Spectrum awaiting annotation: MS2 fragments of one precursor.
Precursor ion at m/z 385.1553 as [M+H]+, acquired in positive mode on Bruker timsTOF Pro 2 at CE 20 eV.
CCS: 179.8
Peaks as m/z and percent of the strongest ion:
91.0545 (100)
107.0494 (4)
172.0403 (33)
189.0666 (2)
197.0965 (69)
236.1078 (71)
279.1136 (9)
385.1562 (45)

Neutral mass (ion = [M+H]+): 385.1553 - 1.0073 = 384.1480 Da.
Considering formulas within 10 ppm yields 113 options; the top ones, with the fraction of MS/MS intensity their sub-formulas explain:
C17H20N8OS -0.1 ppm, 100%
C21H21FN2O4 -1.3 ppm, 100%
C24H20N2O3 +1.6 ppm, 100%
C14H18F2N8O3 +2.7 ppm, 100%
Candidate C24H20N2O3 preferred (+1.6 ppm, RDBE 16); candidates such as C17H20N8OS achieve the same coverage only with more heteroatom kinds.
So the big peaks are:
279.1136 C17H15N2O2+, loss of C7H6O
197.0965 C14H13O+, loss of C10H8N2O2
172.0403 C10H6NO2+, loss of C14H15NO
107.0494 C7H7O+, loss of C17H14N2O2; hydroxybenzyl
91.0545 C7H7+, loss of C17H14N2O3; benzyl/tropylium
ID: O=C(NCc1ccc(OCc2ccccc2)cc1)c1c[nH]c(=O)c2ccccc12  FORMULA: C24H20N2O3
